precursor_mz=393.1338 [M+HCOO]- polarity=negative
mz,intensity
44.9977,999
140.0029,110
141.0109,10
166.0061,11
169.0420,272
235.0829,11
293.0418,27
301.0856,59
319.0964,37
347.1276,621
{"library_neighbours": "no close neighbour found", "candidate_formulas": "C9H23Cl2FN8O (0.0 ppm), C12H18F2N6O4 (-0.5 ppm), C17H21ClN4O2 (+0.8 ppm), C16H25ClO6 (+4.7 ppm); 40 CHNOPSFCl formulas within 5 ppm", "formula": "C17H21ClN4O2", "fragments": "347.1276 C17H20ClN4O2-, 301.0856 C15H14ClN4O-, 169.0420 C9H10ClO-", "smiles": "CCOc1c(Cl)cccc1CC(=O)NC1CCc2nnn(C)c2C1", "instrument": "Orbitrap ID-X", "collision_energy": "merged NCE 15/20/60"}
